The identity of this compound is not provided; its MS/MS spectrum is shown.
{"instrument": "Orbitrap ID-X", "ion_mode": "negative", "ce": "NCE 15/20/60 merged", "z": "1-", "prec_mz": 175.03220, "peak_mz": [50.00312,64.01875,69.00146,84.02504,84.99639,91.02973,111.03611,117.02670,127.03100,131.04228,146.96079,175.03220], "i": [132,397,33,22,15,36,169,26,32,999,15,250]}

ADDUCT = [M-H]-
PRECURSOR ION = C6H5F2N2O2-
FRAGMENTS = 131.04228 C5H5F2N2-; 127.03100 C5H4FN2O-; 111.03611 C5H4FN2-; 91.02973 C5H3N2-; 64.01875 C4H2N-
FORMULA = C6H6F2N2O2
SMILES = Cn1ncc(C(=O)O)c1C(F)F
NAME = 5-(difluoromethyl)-1-methyl-1H-pyrazole-4-carboxylic acid
